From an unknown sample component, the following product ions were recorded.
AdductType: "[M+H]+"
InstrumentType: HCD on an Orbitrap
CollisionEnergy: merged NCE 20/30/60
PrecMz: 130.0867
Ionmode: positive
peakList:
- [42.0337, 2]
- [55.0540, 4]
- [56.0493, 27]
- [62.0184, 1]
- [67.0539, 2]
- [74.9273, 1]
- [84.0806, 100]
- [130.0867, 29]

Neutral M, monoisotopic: 129.0790
Calculated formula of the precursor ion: C6H12NO2+
For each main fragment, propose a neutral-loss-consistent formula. 84.0806 C5H10N+, 56.0493 C3H6N+, 55.0540 C4H7+
What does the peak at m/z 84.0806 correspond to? C5H10N+
Neutral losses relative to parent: CH2O2 (formic acid (or H2O + CO)) to 84.0806, C2H5NO2 (glycine) to 55.0540
Are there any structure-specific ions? 84.0806 = tetrahydropyridinium (piperidine type)
Suggest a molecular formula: C6H11NO2
Total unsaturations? 2
Classification: Amino acids, peptides, and analogues
Groups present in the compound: carboxylic acid, secondary amine, piperidine
Inferred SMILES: C1CCNC(C(=O)O)C1
Structure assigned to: pipecolate
